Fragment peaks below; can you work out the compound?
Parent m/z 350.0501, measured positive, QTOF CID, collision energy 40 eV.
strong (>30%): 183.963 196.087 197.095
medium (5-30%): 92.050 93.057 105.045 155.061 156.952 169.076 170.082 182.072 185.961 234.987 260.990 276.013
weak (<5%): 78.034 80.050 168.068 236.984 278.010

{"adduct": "[M+H]+", "neutral_losses": "C3H6O2 (C3H6O2 (methyl acetate or propionic acid)) to 276.013", "formula": "C15H16BrN3O2", "groups": "ester; aniline nitrogen; pyridine; aryl bromide", "smiles": "CCOC(=O)c1nc(N(C)Cc2ccncc2)ccc1Br"}
